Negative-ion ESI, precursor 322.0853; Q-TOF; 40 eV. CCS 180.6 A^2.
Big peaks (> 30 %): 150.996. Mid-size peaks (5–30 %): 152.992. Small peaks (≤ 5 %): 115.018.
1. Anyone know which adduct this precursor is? [M-H]-
2. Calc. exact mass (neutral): 323.0924
3. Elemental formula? C16H18ClNO4
4. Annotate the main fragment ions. 150.996 C8H4ClO-; 115.018 C8H3O-
5. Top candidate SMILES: COC1(CNC(=O)c2cc3cc(Cl)ccc3o2)CCOCC1
